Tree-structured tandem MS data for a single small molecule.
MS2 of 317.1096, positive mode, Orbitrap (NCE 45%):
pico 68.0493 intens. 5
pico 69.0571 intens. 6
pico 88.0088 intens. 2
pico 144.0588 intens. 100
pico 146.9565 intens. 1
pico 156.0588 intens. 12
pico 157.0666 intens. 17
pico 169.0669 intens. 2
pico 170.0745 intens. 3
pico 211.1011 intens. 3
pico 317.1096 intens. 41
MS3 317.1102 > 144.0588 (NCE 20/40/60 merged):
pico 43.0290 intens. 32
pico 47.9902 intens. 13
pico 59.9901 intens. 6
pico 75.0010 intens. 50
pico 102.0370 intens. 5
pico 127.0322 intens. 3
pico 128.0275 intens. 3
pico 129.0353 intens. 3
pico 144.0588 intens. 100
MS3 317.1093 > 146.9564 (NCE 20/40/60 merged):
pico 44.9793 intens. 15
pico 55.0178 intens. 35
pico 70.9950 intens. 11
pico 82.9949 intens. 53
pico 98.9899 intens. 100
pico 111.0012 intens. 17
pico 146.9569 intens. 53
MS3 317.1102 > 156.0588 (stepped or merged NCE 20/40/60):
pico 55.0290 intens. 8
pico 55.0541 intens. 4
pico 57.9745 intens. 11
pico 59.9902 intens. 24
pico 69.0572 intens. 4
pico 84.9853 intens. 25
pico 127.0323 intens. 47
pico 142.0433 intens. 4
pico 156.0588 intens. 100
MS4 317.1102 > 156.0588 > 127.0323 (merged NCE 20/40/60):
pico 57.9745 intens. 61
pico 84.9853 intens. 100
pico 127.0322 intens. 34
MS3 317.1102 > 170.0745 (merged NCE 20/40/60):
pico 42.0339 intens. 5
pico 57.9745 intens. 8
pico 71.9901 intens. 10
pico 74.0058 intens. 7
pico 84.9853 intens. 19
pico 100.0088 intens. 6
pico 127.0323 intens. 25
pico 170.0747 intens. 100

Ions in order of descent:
C12H21N4O2S2+ -(C7H11NO2S)-> C5H10N3S+
C12H21N4O2S2+ -(C6H11NO2S)-> C6H10N3S+ -(CH3N)-> C5H7N2S+
C12H21N4O2S2+ -(C5H9NO2S)-> C7H12N3S+
Adduct	[M+H]+
Formula	C12H20N4O2S2
Smiles	CC(C)c1nnc(N2CCN(S(=O)(=O)C3CC3)CC2)s1
Name	1-(cyclopropanesulfonyl)-4-[5-(propan-2-yl)-1,3,4-thiadiazol-2-yl]piperazine
